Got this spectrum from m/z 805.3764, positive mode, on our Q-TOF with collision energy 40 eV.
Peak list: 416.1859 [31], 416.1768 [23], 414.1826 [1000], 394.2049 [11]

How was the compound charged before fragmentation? [2M+Na]+
MolecularFormula: C20H29N3O3S
